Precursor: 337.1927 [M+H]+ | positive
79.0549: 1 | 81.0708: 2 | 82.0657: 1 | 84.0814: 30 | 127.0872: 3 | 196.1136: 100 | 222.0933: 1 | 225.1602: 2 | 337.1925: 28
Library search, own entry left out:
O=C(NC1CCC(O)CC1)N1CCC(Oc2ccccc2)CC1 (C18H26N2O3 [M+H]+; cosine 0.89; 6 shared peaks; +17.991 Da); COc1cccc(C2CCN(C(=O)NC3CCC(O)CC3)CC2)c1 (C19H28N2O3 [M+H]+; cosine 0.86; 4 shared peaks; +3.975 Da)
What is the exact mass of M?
336.1849
What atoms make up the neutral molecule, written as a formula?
C18H25FN2O3
Functional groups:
alcohol, urea, benzene ring, pyrrolidine, aryl fluoride
Resolved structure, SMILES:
O=C(NC1CCC(O)CC1)N1CCCC1COc1ccc(F)cc1
State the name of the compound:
(2S)-2-[(4-fluorophenoxy)methyl]-N-[(1r,4r)-4-hydroxycyclohexyl]pyrrolidine-1-carboxamide
MS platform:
Bruker timsTOF Pro 2
Energy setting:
20/40/60 eV combined
Collision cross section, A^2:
187.9
